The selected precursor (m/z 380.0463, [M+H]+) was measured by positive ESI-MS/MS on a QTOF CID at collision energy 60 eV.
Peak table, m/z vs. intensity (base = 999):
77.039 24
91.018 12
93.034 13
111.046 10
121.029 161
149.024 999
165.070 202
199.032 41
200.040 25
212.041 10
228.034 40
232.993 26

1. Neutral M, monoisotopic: 379.0378
2. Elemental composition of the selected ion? C18H16Cl2NO4+
3. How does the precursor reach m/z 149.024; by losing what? C10H11Cl2NO
4. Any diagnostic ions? 77.039 = phenyl
5. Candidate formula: C18H15Cl2NO4
6. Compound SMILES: O=C(c1cccc2c1OCO2)N1CCOC(c2ccc(Cl)c(Cl)c2)C1
